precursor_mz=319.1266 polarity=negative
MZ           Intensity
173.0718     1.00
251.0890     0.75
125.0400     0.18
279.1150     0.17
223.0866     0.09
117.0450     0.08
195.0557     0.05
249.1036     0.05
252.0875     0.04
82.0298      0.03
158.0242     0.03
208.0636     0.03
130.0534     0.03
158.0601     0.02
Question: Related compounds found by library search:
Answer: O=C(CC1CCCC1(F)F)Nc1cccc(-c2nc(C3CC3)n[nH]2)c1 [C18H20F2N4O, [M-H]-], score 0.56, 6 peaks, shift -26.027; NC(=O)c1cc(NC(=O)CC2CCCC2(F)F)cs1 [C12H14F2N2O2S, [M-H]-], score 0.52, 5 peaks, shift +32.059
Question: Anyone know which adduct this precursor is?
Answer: [M-H]-
Question: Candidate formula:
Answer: C17H18F2N2O2
Question: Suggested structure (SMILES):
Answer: Cc1coc(-c2cccc(NC(=O)CC3CCCC3(F)F)c2)n1
Question: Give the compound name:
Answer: 2-(2,2-difluorocyclopentyl)-N-[3-(4-methyl-1,3-oxazol-2-yl)phenyl]acetamide
Question: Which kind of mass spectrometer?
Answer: Bruker timsTOF Pro 2
Question: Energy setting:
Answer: 40 eV
Question: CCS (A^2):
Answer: 182.0
